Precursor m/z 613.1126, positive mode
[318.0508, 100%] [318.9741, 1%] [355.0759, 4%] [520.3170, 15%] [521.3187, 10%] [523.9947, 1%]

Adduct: [2M+Na]+
Formula: C10H12F3N3O2S
Instrument: Bruker timsTOF Pro 2
Collision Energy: 20/40/60 eV combined
Ccs: 213.3
